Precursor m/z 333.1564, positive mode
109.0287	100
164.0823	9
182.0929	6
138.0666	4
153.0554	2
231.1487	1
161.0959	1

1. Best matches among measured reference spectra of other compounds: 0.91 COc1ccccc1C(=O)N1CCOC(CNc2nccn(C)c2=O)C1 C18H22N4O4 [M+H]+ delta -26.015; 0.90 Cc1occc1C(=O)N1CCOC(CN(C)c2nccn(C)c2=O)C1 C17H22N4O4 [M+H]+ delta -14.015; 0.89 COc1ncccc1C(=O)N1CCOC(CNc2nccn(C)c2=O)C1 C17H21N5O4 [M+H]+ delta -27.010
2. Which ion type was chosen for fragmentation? [M+H]+
3. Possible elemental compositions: C16H20N4O4 (+2.0 ppm), C14H28ClF2O2P (+2.3 ppm), C12H24F3N2O3P (+4.4 ppm), C10H22F2N4O6 (-4.9 ppm), C8H25ClN8O2S (-5.6 ppm); 47 CHNOPSFCl formulas within 10 ppm
4. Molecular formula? C16H20N4O4
5. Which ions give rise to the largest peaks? 182.0929 C8H12N3O2+, 164.0823 C8H10N3O+, 138.0666 C6H8N3O+, 109.0287 C6H5O2+
6. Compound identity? 1-methyl-3-({[4-(2-methylfuran-3-carbonyl)morpholin-2-yl]methyl}amino)-1,2-dihydropyrazin-2-one
7. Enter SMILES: Cc1occc1C(=O)N1CCOC(CNc2nccn(C)c2=O)C1
8. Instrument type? Bruker timsTOF Pro 2
9. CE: 40 eV
10. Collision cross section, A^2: 175.3
